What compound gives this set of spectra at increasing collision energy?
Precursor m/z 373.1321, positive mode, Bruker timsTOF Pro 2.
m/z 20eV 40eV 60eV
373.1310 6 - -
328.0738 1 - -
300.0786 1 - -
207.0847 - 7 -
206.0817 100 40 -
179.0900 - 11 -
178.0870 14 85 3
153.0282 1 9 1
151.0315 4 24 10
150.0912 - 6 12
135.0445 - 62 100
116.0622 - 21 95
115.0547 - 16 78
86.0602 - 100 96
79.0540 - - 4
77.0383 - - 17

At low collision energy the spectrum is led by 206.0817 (C11H12NO3+); at high energy, 135.0445 (C8H7O2+) takes over.
What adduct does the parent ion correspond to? [M+H]+. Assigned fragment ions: 206.0817 C11H12NO3+, 178.0870 C10H12NO2+, 151.0315 C9H8Cl+, 150.0912 C9H12NO+, 135.0445 C8H7O2+, 116.0622 C9H8+, 115.0547 C9H7+, 86.0602 C4H8NO+. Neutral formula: C20H21ClN2O3. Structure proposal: CN(C)C(=O)COc1ccccc1C(=O)NC1CC1c1ccc(Cl)cc1.
